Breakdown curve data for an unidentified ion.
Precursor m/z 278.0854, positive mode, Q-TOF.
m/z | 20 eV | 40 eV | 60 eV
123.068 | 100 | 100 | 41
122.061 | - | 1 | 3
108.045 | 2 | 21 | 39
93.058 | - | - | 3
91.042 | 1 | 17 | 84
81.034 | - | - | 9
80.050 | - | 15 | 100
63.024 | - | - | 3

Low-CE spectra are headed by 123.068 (C7H9NO+); high-CE spectra are headed by 80.050 (C5H6N+).
{"adduct": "[M+H]+", "fragments": "123.068 C7H9NO+, 108.045 C6H6NO+, 91.042 C6H5N+, 80.050 C5H6N+", "formula": "C14H15NO3S", "smiles": "COc1cccc(S(=O)Cc2cccc(OC)n2)c1"}
